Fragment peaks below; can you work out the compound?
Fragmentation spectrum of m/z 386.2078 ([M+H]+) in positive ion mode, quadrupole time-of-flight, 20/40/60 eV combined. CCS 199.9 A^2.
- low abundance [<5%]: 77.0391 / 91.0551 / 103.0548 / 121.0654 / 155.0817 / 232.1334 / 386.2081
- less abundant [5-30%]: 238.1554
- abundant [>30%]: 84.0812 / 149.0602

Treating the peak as [M+H]+ leaves a neutral of 386.2078 - 1.0073 = 385.2005 Da.
Entry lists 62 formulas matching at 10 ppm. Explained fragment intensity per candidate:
C14H27N9O2S -0.8 ppm, 100%
C21H27N3O4 +1.0 ppm, 100%
C18H28FN3O5 -2.0 ppm, 100%
Tied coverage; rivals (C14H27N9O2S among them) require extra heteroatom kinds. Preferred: C21H27N3O4, +1.0 ppm, RDBE 10.
Working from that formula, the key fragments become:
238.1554 C12H20N3O2+, loss of C9H8O2
232.1334 C14H18NO2+, loss of C7H10N2O2
155.0817 C7H11N2O2+, loss of C14H17NO2
149.0602 C9H9O2+, loss of C12H19N3O2
84.0812 C5H10N+, loss of C16H18N2O4; tetrahydropyridinium (piperidine type)
Thus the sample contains 4-ethyl-2-{2-[5-(oxan-4-yl)-1,3,4-oxadiazol-2-yl]piperidine-1-carbonyl}phenol (C21H27N3O4), drawn as C1COCCC1c1nnc(C2CCCCN2C(=O)c2cc(CC)ccc2O)o1.
